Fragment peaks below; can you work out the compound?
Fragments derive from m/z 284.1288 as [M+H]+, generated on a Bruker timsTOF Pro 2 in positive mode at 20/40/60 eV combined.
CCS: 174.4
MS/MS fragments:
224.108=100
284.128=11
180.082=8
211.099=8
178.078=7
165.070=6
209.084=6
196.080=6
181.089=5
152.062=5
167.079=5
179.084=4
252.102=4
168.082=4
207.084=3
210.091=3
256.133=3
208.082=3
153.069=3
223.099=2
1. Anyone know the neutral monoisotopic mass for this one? 283.1208
2. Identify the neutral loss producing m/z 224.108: C2H4O2
3. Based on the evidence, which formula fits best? C17H17NO3
4. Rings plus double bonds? 10
5. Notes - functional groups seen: amide, methoxy, benzene ring
6. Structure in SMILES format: c1c(-c2cccc(NC(=O)COC)c2)ccc2c1CCO2
